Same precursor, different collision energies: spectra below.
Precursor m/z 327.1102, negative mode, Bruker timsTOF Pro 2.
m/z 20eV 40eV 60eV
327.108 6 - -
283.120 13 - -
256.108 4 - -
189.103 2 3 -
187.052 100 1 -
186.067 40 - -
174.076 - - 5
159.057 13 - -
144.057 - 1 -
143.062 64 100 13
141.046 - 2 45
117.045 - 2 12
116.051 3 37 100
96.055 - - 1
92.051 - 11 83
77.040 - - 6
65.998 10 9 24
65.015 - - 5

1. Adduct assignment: [M-H]-
2. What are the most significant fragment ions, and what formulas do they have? 283.120 C15H15N4O2-, 187.052 C10H7N2O2-, 186.067 C10H8N3O-, 159.057 C9H7N2O-, 143.062 C9H7N2-, 141.046 C9H5N2-
3. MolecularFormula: C16H16N4O4
4. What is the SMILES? CN1CC(NC(=O)c2cc(C(=O)O)nn2-c2ccccc2)CC1=O
